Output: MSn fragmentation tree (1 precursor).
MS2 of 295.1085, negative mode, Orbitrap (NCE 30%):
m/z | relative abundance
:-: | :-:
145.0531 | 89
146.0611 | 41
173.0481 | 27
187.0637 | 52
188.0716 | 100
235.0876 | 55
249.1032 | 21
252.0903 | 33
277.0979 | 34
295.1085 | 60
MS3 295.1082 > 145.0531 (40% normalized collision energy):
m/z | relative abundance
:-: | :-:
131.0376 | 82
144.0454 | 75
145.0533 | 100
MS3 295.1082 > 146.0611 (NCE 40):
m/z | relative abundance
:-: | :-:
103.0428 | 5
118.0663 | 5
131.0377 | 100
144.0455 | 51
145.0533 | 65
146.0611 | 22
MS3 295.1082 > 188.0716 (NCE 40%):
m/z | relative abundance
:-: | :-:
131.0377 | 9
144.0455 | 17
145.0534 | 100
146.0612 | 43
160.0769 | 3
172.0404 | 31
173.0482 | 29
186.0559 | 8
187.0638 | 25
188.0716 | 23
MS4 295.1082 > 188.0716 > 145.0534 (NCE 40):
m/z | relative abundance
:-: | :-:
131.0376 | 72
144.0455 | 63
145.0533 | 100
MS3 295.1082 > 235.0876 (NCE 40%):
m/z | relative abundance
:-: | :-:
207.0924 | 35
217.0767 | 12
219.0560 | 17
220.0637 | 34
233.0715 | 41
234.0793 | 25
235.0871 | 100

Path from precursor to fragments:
C17H15N2O3- -(C8H8NO2)-> C9H7NO-
C17H15N2O3- -(C8H7NO2)-> C9H8NO-
C17H15N2O3- -(C6H5NO)-> C11H10NO2- -(C2H3O)-> C9H7NO-
C17H15N2O3- -(C2H4O2)-> C15H11N2O-
ADDUCT: [M-H]-
FORMULA: C17H16N2O3
SMILES: Cc1noc(C)c1-c1cc(O)cc(C(O)c2cccnc2)c1
NAME: OXFBD04
